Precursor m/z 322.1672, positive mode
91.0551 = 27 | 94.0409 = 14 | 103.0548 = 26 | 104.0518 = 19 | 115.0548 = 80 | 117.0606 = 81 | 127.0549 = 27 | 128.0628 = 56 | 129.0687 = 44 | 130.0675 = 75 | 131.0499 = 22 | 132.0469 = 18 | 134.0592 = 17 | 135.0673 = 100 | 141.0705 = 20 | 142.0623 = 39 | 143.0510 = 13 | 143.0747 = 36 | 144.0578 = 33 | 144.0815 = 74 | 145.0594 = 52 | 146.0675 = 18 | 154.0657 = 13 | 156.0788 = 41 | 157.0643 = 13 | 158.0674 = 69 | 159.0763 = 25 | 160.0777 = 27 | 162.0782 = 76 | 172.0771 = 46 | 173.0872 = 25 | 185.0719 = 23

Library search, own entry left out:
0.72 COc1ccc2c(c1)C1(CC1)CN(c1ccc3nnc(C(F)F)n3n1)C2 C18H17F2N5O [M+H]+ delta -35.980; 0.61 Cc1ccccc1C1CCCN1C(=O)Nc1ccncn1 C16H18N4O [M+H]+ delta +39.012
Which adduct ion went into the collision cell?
[M+H]+
What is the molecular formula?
C18H19N5O
What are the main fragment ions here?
172.0771 C11H10NO+, 162.0782 C7H8N5+, 144.0815 C10H10N+, 135.0673 C6H7N4+, 130.0675 C9H8N+, 129.0687 C10H9+, 128.0628 C10H8+, 115.0548 C9H7+
Are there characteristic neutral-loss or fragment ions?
91.0551 = benzyl/tropylium
Write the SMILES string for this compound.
COc1ccc2c(c1)C1(CC1)CN(c1ccc3nnc(C)n3n1)C2
Instrument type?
Bruker timsTOF Pro 2
Which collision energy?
60 eV
CCS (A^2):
181.0
